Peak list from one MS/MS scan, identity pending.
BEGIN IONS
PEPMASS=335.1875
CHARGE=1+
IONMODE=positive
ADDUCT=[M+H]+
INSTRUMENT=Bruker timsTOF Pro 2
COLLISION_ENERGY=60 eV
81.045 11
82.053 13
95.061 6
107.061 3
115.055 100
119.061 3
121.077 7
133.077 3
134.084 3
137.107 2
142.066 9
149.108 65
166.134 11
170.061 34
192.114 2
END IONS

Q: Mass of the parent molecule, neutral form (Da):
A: 334.1794
Q: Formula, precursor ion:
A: C20H23N4O+
Q: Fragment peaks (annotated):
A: 170.061 C11H8NO+, 166.134 C9H16N3+, 149.108 C9H13N2+, 82.053 C4H6N2+, 81.045 C4H5N2+
Q: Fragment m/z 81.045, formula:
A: C4H5N2+
Q: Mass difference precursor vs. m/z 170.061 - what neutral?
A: C9H15N3
Q: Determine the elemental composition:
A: C20H22N4O
Q: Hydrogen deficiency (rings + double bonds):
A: 12
Q: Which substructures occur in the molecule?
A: amide; benzene ring; piperidine; imidazole
Q: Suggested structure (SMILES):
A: O=C(c1ccc(-c2ccccc2)[nH]1)N1CCC(Cc2ncc[nH]2)CC1
